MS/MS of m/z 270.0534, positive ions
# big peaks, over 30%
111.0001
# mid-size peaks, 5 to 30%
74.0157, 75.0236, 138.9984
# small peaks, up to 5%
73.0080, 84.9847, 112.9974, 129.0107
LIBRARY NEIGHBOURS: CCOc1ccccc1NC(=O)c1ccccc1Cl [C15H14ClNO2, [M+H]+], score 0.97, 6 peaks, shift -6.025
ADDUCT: [M+H]+
FORMULA: C12H12ClNO4
RDBE: 7
GROUPS: carboxylic acid; amide; benzene ring; aryl chloride
SMILES: O=C(NC1CCOC1C(=O)O)c1ccccc1Cl
INSTRUMENT: Bruker timsTOF Pro 2
COLLISION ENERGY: 60 eV
CCS: 154.4
